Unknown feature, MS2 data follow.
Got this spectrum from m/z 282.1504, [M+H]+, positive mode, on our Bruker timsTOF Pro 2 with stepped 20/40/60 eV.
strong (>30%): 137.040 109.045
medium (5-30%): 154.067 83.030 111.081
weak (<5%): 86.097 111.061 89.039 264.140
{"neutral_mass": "281.1427", "precursor_ion": "C15H21FNO3+", "fragments": "154.067 C8H9FNO+, 137.040 C8H6FO+, 111.081 C7H11O+, 109.045 C7H6F+, 86.097 C5H12N+", "diagnostic_ions": "109.045 = fluorobenzyl", "formula": "C15H20FNO3", "rdbe": "6", "groups": "carboxylic acid, amide, benzene ring, aryl fluoride", "smiles": "CCC(CC)(CC(=O)O)NC(=O)c1ccc(F)cc1C"}
